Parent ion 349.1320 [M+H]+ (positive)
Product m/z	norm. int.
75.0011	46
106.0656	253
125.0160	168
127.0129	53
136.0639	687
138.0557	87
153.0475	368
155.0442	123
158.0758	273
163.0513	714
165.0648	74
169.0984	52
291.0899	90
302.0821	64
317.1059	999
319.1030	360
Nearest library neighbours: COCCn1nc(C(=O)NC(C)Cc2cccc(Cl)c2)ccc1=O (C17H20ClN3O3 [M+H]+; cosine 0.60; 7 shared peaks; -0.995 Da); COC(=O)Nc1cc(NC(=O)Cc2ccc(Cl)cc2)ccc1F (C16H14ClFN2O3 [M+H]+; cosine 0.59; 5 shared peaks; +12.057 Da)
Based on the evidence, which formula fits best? C18H21ClN2O3
What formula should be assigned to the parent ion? C18H22ClN2O3+
Assign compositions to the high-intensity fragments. 317.1059 C17H18ClN2O2+; 291.0899 C15H16ClN2O2+; 165.0648 C8H9N2O2+; 153.0475 C9H10Cl+; 138.0557 C7H8NO2+; 136.0639 C7H8N2O+; 125.0160 C7H6Cl+; 106.0656 C7H8N+
Identify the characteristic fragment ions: 125.0160 = chlorobenzyl
Proposed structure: Clc1cccc(C(C)(C)C(=O)Nc2ccc(=O)n(CCOC)c2)c1
MS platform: Bruker timsTOF Pro 2
Collision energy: 40 eV
Collision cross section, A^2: 188.9
